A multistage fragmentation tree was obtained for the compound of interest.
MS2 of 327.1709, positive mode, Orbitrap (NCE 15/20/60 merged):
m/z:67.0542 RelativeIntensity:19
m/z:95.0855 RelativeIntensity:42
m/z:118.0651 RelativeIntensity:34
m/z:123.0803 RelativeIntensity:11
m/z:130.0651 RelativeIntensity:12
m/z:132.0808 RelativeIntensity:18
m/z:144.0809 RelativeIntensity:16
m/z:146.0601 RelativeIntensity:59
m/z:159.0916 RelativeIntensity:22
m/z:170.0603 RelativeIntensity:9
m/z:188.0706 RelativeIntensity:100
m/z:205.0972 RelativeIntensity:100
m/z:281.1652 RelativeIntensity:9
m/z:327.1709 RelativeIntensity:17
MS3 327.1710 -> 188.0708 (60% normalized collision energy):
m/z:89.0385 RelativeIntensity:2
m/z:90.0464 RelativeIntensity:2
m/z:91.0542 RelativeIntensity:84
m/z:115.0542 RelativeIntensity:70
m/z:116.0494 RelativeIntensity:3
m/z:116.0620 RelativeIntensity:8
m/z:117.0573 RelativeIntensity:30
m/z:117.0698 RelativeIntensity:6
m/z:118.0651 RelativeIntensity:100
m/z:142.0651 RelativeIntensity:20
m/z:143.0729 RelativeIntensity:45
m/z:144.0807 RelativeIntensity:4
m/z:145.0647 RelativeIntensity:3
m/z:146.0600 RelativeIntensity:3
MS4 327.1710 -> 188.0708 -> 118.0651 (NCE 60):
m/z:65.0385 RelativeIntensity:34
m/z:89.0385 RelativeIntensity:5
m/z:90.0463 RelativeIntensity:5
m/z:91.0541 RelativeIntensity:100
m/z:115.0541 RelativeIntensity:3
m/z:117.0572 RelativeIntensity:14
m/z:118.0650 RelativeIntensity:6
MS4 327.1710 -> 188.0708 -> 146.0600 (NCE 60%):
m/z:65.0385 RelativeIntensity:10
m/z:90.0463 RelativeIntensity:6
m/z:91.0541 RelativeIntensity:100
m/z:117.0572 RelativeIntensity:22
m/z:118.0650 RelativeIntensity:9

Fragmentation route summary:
C19H23N2O3+ -(C8H13NO)-> C11H10NO2+ -(C3H2O2)-> C8H8N+
C19H23N2O3+ -(C8H13NO)-> C11H10NO2+ -(C2H2O)-> C9H8NO+
1. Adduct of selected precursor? [M+H]+
2. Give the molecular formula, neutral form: C19H22N2O3
3. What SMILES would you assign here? O=C(CC1=CCCCC1)NC(Cc1c[nH]c2ccccc12)C(=O)O
